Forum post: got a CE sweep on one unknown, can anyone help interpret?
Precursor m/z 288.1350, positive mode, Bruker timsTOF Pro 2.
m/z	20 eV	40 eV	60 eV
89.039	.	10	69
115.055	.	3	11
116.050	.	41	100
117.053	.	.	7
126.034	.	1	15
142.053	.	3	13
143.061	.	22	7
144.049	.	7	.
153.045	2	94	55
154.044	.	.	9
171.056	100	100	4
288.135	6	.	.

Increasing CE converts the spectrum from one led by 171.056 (C10H7N2O+) to one led by 116.050 (C8H6N+).
Q: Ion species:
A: [M+H]+
Q: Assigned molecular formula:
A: C15H17N3O3
Q: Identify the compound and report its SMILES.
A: O=C(c1ccccc1-c1cn[nH]c1)N1CCOC(CO)C1
Q: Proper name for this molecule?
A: {4-[2-(1H-pyrazol-4-yl)benzoyl]morpholin-2-yl}methanol
